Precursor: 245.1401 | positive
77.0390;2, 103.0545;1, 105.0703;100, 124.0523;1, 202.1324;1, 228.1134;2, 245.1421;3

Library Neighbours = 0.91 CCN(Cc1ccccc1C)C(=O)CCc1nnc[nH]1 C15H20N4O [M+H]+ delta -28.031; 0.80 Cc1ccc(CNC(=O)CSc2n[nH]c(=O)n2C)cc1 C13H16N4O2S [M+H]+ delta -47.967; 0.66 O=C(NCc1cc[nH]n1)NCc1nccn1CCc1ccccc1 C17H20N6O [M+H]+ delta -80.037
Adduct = [M+H]+
Formula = C13H16N4O
Fragments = 105.0703 C8H9+
Smiles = Nc1c(C(=O)NCc2ccccc2C)n[nH]c1C
Instrument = Bruker timsTOF Pro 2
Collision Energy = 20 eV
Ccs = 157.8
